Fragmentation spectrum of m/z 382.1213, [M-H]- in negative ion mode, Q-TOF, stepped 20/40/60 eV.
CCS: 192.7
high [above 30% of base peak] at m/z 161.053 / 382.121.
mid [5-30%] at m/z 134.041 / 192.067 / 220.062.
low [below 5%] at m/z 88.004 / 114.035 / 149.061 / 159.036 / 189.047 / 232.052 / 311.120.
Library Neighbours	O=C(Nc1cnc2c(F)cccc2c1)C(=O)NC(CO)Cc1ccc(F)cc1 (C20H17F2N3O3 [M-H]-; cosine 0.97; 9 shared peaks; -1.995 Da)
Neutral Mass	383.1281
Candidate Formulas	C20H18FN3O4 (+1.2 ppm), C9H21ClF3N7O4 (-2.6 ppm), C14H23ClFN3O6 (+6.9 ppm), C11H21F4N3O7 (-7.8 ppm); 120 CHNOPSFCl formulas within 10 ppm
Formula	C20H18FN3O4
Smiles	c1(NC(=O)C(=O)NC(CO)Cc2ccc(O)cc2)cnc2c(F)cccc2c1
